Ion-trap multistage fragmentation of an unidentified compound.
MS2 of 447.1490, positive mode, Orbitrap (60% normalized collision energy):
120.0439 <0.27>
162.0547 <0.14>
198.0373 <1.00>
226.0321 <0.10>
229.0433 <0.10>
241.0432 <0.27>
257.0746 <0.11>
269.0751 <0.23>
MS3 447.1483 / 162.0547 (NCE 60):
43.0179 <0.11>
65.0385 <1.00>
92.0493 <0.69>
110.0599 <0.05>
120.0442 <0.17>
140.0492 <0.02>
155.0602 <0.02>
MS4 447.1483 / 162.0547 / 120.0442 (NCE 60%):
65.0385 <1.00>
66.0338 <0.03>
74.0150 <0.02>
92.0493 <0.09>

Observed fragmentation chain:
C24H23N4O3S+, minus C15H15N3OS gives C9H8NO2+, minus C2H2O gives C7H6NO+
{"adduct": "[M+H]+", "formula": "C24H22N4O3S", "smiles": "CCN1C(=O)c2cccnc2Sc2cc(CNC(=O)c3ccc(NC(C)=O)cc3)ccc21", "name": "4-ACETAMIDO-N-[(6-ETHYL-5-OXO-5,6-DIHYDROPYRIDO[2,3-B][1,5]BENZOTHIAZEPIN-9-YL)METHYL]BENZAMIDE"}
